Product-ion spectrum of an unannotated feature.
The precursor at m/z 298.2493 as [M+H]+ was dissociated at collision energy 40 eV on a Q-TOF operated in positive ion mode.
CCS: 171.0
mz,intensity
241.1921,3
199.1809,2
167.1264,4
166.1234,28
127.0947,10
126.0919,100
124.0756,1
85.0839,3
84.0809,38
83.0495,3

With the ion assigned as [M+H]+, the free molecule has mass 298.2493 - 1.0073 = 297.2420.
Filtering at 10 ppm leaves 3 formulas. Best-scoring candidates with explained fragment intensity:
C16H31N3O2 +1.3 ppm, 91%
C9H28FN9O +6.5 ppm, 15%
C14H30F3N3 +9.6 ppm, 0%
Fragment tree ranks C16H31N3O2 first (+1.3 ppm, RDBE 3).
Assign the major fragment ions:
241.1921 C13H25N2O2+, loss of C3H7N
166.1234 C10H16NO+, loss of C6H16N2O
126.0919 C7H12NO+, loss of C9H20N2O
84.0809 C5H10N+, loss of C11H22N2O2
Which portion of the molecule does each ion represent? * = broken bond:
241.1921 *CC(=O)N1CCCC1CN1CC(C)OC(C)C1
166.1234 *CC1CCCN1C(=O)CC(*)(C)C
126.0919 *CN1CC(C)OC(C)C1
84.0809 *CC1CCCN1*
Which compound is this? 3-amino-1-{2-[(2,6-dimethylmorpholin-4-yl)methyl]pyrrolidin-1-yl}-3-methylbutan-1-one, C16H31N3O2, SMILES CC1CN(CC2CCCN2C(=O)CC(C)(C)N)CC(C)O1.
